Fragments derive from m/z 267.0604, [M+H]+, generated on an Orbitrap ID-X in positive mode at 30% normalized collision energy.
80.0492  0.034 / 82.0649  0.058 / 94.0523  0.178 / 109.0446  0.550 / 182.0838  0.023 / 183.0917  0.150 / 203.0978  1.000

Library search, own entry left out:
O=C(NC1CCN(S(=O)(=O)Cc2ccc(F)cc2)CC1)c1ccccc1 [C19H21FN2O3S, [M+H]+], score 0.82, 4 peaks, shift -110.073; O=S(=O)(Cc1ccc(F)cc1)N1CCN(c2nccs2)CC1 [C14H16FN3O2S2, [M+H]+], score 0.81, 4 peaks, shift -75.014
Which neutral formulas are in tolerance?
C20H7F (-0.2 ppm), C12H11FN2O2S (+2.2 ppm), C11H10N2O6 (-2.9 ppm), C17H8F2O (-4.5 ppm); 20 CHNOPSFCl formulas within 5 ppm
MolecularFormula:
C12H11FN2O2S
Formula, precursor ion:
C12H12FN2O2S+
Main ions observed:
109.0446 C7H6F+; 94.0523 C5H6N2+; 80.0492 C5H6N+
Which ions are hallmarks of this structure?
109.0446 = fluorobenzyl
Sum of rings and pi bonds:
8
Structure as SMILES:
O=S(=O)(Cc1ccc(F)cc1)Nc1cccnc1
